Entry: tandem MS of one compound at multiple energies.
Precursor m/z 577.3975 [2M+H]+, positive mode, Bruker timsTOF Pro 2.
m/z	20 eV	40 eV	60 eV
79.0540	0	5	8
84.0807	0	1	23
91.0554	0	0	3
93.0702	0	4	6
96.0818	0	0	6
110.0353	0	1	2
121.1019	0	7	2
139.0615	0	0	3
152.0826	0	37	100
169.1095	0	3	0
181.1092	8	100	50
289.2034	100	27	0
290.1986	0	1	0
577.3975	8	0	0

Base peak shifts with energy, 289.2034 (C16H25N4O+) first, then 152.0826 (C7H10N3O+) at the top of the ramp.
Question: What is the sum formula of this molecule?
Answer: C16H24N4O
Question: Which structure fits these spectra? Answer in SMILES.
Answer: Cc1c(C(=O)N2CC(C3CC3)C2C2CC2)nnn1C(C)C
